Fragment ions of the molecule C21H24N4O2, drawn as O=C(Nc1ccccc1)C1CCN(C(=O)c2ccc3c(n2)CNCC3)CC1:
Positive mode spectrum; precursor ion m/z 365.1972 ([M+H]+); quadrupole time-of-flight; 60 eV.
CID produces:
77.039 6 | 79.055 5 | 89.039 3 | 93.057 6 | 94.065 2 | 104.049 3 | 106.065 18 | 116.050 18 | 118.053 5 | 132.069 5 | 133.076 100 | 144.081 2 | 161.072 2
Ion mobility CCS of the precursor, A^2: 187.2
